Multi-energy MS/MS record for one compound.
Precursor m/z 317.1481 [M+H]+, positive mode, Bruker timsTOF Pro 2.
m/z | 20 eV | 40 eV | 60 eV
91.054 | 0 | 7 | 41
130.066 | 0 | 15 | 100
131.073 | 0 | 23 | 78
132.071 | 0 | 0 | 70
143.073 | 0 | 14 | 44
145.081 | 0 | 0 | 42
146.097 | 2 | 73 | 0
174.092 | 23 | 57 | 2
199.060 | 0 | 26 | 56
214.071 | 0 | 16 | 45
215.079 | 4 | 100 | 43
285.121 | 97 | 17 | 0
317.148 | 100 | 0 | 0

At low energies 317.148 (C15H20F3N2O2+) dominates the spectrum; 130.066 (C9H8N+) does so at high energies.
- Exercise: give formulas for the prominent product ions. 285.121 C14H16F3N2O+; 215.079 C10H10F3N2+; 214.071 C10H9F3N2+; 199.060 C10H8F3N+; 174.092 C11H12NO+; 146.097 C10H12N+; 143.073 C10H9N+; 131.073 C9H9N+
- Predicted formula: C15H19F3N2O2
- Proposed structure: c1ccc(NC(=O)C(C)(C)OC)c2c1CN(CC(F)(F)F)C2
